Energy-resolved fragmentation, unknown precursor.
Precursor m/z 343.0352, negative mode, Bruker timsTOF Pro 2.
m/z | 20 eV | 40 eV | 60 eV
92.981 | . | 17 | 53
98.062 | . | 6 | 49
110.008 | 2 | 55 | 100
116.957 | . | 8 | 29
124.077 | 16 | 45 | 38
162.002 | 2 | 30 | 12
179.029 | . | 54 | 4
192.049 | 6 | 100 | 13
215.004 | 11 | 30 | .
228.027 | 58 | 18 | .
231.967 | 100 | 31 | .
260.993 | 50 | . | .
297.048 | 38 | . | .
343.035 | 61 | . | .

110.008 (C5H4NS-) becomes the base peak at high energy, while 231.967 (C8H7ClNOS2-) holds that role at low energy.
1. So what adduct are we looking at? [M-H]-
2. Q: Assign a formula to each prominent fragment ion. 297.048 C13H14ClN2O2S-; 260.993 C9H10ClN2OS2-; 231.967 C8H7ClNOS2-; 215.004 C8H8ClN2OS-; 179.029 C8H7N2OS-; 162.002 C8H4NOS-; 124.077 C7H10NO-; 116.957 C4H2ClS-
3. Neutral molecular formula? C14H17ClN2O2S2
4. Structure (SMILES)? O=C(NCc1ccc(Cl)s1)C1CSCN1C(=O)C1CCC1
